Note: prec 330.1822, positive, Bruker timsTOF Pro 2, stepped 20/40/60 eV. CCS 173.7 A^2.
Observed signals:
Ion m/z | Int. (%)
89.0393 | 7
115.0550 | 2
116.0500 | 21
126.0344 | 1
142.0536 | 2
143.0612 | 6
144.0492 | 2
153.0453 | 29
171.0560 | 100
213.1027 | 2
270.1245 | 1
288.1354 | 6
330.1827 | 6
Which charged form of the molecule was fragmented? [M+H]+. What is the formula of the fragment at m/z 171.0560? C10H7N2O+. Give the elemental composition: C18H23N3O3. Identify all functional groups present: amide, benzene ring, morpholine, pyrazole. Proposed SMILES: CC(C)OCC1CN(C(=O)c2ccccc2-c2cn[nH]c2)CCO1.
